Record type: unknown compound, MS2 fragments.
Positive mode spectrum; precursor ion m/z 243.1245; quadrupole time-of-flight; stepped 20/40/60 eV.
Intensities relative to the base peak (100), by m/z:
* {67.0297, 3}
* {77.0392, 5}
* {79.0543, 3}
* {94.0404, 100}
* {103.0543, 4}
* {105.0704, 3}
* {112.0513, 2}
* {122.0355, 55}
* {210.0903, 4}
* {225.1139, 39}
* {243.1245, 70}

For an [M+H]+ ion, the uncharged species has mass 243.1245 - 1.0073 = 242.1172 Da.
Considering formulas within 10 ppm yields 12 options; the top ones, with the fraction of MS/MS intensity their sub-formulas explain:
C5H16ClFN8 +0.7 ppm, 32%
C13H14N4O +1.9 ppm, 100%
C10H15FN4O2 -2.8 ppm, 98%
C12H18O5 +7.4 ppm, 25%
Fragment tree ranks C13H14N4O first (+1.9 ppm, RDBE 9).
What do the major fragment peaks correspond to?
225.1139 C13H13N4+, loss of water (H2O)
210.0903 C12H10N4+, loss of CH5O
122.0355 C5H4N3O+, loss of C8H11N
103.0543 C8H7+, loss of C5H8N4O
94.0404 C4H4N3+, loss of C9H11NO
77.0392 C6H5+, loss of C7H10N4O; phenyl
Cleavage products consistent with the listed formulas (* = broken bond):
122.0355 *C(=O)c1nccnc1N
103.0543 *c1cccc(CC)c1
94.0404 *c1nccnc1N
77.0392 *c1cccc(*)c1
What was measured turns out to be c1(CC)cccc(NC(=O)c2nccnc2N)c1, i.e. C13H14N4O.
